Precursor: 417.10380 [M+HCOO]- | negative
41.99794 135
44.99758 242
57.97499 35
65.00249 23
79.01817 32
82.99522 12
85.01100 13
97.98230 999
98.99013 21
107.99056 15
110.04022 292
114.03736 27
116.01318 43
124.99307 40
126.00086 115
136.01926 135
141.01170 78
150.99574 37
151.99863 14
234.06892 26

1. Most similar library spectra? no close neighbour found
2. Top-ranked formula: C18H17FN4O2S
3. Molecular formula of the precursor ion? C19H18FN4O4S-
4. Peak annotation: 41.99794 CNO-
5. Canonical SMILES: O=C(Nc1ccc(F)cc1)N1CCC(c2nnc(-c3ccco3)s2)CC1
6. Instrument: Orbitrap ID-X
7. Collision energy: NCE 60%
